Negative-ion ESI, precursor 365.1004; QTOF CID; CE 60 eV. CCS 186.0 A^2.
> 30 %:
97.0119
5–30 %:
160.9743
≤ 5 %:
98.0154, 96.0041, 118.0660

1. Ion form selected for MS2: [M-H]-
2. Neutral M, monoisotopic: 366.1072
3. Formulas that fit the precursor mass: C17H22N2O3S2 (+1.3 ppm), C11H25Cl2FN4O2S (+4.8 ppm), C11H24F2N2O5S2 (-4.9 ppm), C13H23F4O3PS (+9.6 ppm); 132 CHNOPSFCl formulas within 10 ppm
4. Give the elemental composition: C17H22N2O3S2
5. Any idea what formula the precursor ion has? C17H21N2O3S2-
6. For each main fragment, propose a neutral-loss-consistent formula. 160.9743 C5H5O2S2-; 97.0119 C5H5S-
7. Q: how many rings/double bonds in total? 8
8. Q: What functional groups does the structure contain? tertiary amine, aniline nitrogen, sulfonamide, benzene ring, morpholine, thiophene
9. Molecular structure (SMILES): Cc1ccc(S(=O)(=O)Nc2cc(CN3CCOCC3)ccc2C)s1
